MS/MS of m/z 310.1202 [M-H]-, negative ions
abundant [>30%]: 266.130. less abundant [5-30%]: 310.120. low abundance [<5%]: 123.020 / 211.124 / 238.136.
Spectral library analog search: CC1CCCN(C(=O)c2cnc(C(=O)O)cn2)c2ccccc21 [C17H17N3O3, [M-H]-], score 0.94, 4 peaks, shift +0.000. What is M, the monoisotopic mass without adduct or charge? 311.1270. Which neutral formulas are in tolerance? C17H17N3O3 (+1.6 ppm), C9H21N5O5S (+3.7 ppm), C11H18N7O2P (+4.9 ppm), C8H22N7O2PS (-6.0 ppm); 36 CHNOPSFCl formulas within 10 ppm. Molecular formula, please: C17H17N3O3. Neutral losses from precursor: CO2 (carbon dioxide) to 266.130. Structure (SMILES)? O=C(O)c1cnc(C(=O)N2CCCCCc3ccccc32)cn1. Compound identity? 5-(1,2,3,4,5,6-hexahydro-1-benzazocine-1-carbonyl)pyrazine-2-carboxylic acid. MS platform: Bruker timsTOF Pro 2. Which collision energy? 20 eV. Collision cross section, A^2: 182.3.
